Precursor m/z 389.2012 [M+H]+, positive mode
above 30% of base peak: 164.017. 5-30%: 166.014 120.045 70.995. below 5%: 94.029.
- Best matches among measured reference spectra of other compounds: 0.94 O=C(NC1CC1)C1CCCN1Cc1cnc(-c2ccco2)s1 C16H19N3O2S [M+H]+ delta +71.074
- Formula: C20H28N4O2S
- Can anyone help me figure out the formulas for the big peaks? 164.017 C8H6NOS+, 120.045 C7H6NO+, 94.029 C5H4NO+
- Structure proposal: O=C(NC1CCCCC1)NC1CCN(Cc2cnc(-c3ccco3)s2)CC1
- Instrument: Bruker timsTOF Pro 2
- Which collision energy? 60 eV
- CCS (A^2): 199.2
